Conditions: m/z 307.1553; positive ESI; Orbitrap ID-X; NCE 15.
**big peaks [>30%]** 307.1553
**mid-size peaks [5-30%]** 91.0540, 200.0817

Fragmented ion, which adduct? [M+H]+. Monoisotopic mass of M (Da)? 306.1481. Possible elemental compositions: C18H18N4O (-0.1 ppm), C10H20ClFN8 (-1.1 ppm), C18H26S2 (+1.4 ppm), C10H22N6O3S (+2.0 ppm); 15 CHNOPSFCl formulas within 5 ppm. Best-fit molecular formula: C18H18N4O. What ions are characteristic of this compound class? 91.0540 = benzyl/tropylium. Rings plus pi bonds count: 12. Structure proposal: CCc1c(C(=O)NCc2ccccc2)cnn1-c1ccccn1.
